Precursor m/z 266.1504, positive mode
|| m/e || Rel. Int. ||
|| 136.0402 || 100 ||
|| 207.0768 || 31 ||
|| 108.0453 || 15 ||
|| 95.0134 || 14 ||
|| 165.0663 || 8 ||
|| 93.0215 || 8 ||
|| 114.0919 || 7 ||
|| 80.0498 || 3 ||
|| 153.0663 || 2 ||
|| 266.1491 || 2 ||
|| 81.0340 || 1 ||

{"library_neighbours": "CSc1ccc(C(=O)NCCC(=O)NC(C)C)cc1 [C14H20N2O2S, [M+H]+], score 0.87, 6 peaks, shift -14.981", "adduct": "[M+H]+", "neutral_mass": "265.1426", "formula": "C13H19N3O3", "precursor_ion": "C13H20N3O3+", "fragments": "207.0768 C10H11N2O3+, 165.0663 C8H9N2O2+, 136.0402 C7H6NO2+, 108.0453 C6H6NO+, 93.0215 C5H3NO+", "groups": "amide; methoxy; pyridine", "smiles": "CCCNC(=O)CCNC(=O)c1ccc(OC)nc1", "instrument": "Bruker timsTOF Pro 2", "collision_energy": "20/40/60 eV combined", "ccs": "166.0"}
